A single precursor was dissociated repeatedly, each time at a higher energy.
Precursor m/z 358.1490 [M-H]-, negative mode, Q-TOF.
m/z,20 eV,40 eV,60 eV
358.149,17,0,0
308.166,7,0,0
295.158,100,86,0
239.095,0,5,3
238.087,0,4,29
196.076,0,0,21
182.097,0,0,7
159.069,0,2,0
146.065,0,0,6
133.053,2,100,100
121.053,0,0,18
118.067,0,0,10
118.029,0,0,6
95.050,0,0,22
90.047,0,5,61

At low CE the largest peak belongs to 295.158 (C19H21NO2-); by high CE, 133.053 (C8H7NO-) is largest.
Assigned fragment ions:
295.158 C19H21NO2-, 238.087 C15H12NO2-, 196.076 C13H10NO-, 133.053 C8H7NO-, 121.053 C7H7NO-, 118.067 C8H8N-, 95.050 C6H7O-, 90.047 C7H6-
Identify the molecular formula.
C20H25NO3S
Title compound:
3-(methanesulfinylmethyl)-N-(2,6,6-trimethyl-4,5,6,7-tetrahydro-1-benzofuran-4-yl)benzamide
Structure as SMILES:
C(c1cccc(C(=O)NC2CC(C)(C)Cc3oc(C)cc32)c1)S(C)=O
